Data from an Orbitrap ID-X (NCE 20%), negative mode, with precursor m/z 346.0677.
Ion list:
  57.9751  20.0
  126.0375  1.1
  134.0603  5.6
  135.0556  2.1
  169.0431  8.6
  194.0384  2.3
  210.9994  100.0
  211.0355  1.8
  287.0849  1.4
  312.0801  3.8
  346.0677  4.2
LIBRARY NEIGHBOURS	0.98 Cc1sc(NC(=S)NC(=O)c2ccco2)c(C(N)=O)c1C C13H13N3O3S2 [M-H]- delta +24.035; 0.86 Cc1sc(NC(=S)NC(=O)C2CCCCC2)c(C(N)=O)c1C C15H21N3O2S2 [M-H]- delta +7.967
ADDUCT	[M-H]-
CANDIDATE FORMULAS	C11H17F4N3OS2 (+0.2 ppm), C10H22ClN3O4S2 (+2.7 ppm), C16H17N3O2S2 (-3.6 ppm); 47 CHNOPSFCl formulas within 5 ppm
FORMULA	C16H17N3O2S2
FRAGMENTS	210.9994 C8H7N2OS2-, 169.0431 C7H9N2OS-, 134.0603 C8H8NO-, 57.9751 CNS-
GROUPS	amide; benzene ring; thiophene
SMILES	Cc1ccccc1C(=O)NC(=S)Nc1sc(C)c(C)c1C(N)=O
